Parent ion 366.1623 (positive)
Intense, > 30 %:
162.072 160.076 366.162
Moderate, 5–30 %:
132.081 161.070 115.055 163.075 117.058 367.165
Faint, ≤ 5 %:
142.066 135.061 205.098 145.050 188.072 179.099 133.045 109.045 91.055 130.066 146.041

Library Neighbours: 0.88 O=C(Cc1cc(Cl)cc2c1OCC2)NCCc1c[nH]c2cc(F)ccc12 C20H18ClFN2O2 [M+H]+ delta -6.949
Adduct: [M+H]+
Formula: C21H20FN3O2
Smiles: CN1C(=O)CC(C(=O)NCCc2c[nH]c3ccc(F)cc23)c2ccccc21
Name: N-[2-(5-fluoro-1H-indol-3-yl)ethyl]-1-methyl-2-oxo-1,2,3,4-tetrahydroquinoline-4-carboxamide
Instrument: Bruker timsTOF Pro 2
Collision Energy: stepped 20/40/60 eV
Ccs: 178.5
